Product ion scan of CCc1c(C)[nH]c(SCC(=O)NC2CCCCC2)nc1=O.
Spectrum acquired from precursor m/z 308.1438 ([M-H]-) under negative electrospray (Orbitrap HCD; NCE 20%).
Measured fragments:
- Big peaks: 234.1614	308.1441
- Mid-size peaks: 175.0337
- Small peaks: 72.9754	183.0600	209.0395
